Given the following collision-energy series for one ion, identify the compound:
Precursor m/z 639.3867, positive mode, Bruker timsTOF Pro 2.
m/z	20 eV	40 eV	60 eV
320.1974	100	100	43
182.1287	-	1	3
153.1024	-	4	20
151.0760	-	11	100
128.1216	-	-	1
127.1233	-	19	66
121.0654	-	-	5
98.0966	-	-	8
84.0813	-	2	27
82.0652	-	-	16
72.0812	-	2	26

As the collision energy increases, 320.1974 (C17H26N3O3+) gives way to 151.0760 (C9H11O2+) as the dominant ion.
Q: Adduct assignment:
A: [2M+H]+
Q: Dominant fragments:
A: 320.1974 C17H26N3O3+, 153.1024 C8H13N2O+, 151.0760 C9H11O2+, 127.1233 C7H15N2+, 84.0813 C5H10N+, 82.0652 C5H8N+, 72.0812 C4H10N+
Q: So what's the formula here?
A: C17H25N3O3
Q: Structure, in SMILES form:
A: COc1ccc(CNC(=O)N2CCN3CCC2CC3)c(OC)c1
